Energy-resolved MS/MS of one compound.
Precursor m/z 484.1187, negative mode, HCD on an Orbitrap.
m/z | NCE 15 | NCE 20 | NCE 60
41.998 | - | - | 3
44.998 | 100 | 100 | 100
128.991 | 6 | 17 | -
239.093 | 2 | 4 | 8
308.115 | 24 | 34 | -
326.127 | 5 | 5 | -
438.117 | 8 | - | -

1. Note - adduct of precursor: [M+HCOO]-
2. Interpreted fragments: 308.115 C16H14N5O2-; 128.991 C6H3ClF-
3. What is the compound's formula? C22H19ClFN5O2
4. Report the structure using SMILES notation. Cc1cccc(Cn2cnc3c(cnn3CCNC(=O)c3c(F)cccc3Cl)c2=O)c1
